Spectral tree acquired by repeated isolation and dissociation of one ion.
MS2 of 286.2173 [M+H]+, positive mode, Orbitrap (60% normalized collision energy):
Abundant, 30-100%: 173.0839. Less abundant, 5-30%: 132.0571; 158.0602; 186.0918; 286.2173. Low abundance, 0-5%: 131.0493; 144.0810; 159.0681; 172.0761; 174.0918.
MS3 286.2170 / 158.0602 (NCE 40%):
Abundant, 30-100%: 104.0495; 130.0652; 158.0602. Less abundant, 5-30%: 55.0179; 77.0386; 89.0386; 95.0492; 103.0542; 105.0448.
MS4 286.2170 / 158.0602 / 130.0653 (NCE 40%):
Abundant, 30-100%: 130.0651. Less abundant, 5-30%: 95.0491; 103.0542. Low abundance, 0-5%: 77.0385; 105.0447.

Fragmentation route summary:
C19H28NO+, minus C9H20 gives C10H8NO+, minus CO gives C9H8N+
{"formula": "C19H27NO", "smiles": "C(CCCC)CCCCc1cc(=O)c2ccccc2n1C", "name": "1-Methyl-2-nonylquinolin-4(1H)-one", "reported_from": "Tetradium ruticarpum, Ruta graveolens"}
